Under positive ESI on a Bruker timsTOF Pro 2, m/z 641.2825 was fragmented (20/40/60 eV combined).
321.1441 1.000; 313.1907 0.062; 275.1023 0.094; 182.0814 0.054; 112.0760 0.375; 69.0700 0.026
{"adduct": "[2M+H]+", "formula": "C16H20N2O5", "rdbe": "8", "smiles": "CCOC(=O)c1cc(NC(=O)C2CCCCC(=O)N2)ccc1O"}
